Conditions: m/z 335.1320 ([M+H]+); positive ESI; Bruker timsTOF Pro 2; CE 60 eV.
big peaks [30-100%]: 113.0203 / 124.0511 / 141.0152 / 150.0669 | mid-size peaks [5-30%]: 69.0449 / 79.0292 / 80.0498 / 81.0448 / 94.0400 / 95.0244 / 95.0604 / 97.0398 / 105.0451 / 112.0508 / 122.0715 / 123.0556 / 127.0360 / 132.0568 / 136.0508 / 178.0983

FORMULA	C16H16F2N4O2
FRAGMENTS	141.0152 C7H3F2O+, 136.0508 C6H6N3O+, 124.0511 C5H6N3O+, 123.0556 C6H7N2O+, 113.0203 C6H3F2+, 97.0398 C4H5N2O+, 80.0498 C5H6N+, 69.0449 C3H5N2+
RDBE	10
SMILES	O=C(NC1CCCN(c2ncc[nH]c2=O)C1)c1cccc(F)c1F
